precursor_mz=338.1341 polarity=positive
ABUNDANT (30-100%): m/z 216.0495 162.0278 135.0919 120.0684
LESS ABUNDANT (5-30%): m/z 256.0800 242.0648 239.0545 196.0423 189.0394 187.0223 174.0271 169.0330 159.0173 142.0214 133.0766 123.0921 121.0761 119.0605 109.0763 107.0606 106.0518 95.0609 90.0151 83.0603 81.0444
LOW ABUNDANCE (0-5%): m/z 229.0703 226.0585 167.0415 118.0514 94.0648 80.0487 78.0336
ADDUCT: [M+H]+
CANDIDATE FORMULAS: C24H16FN (+0.4 ppm), C14H14F3N7 (+1.6 ppm), C15H19N3O6 (-1.7 ppm), C12H20FN3O7 (-5.1 ppm), C13H24FN3O2S2 (-7.6 ppm); 59 CHNOPSFCl formulas within 10 ppm
FORMULA: C14H14F3N7
PRECURSOR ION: C14H15F3N7+
FRAGMENTS: 216.0495 C7H5F3N5+, 135.0919 C8H11N2+, 121.0761 C7H9N2+
SMILES: Cn1ccnc1C1CCN(c2cc(C(F)(F)F)nc3ncnn23)C1
INSTRUMENT: Bruker timsTOF Pro 2
COLLISION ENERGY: 60 eV
CCS: 173.2
